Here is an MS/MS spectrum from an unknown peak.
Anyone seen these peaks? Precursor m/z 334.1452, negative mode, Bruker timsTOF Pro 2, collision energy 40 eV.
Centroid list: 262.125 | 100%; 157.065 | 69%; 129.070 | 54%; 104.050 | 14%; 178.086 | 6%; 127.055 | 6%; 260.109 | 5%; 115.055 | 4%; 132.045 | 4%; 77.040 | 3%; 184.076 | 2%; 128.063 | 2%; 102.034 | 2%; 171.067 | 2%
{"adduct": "[M-H]-", "formula": "C21H21NO3", "name": "3-(1-{1H,1aH,6H,6aH-cyclopropa[a]inden-1-yl}-N-benzylformamido)propanoic acid", "smiles": "O=C(O)CCN(Cc1ccccc1)C(=O)C1C2Cc3ccccc3C21"}
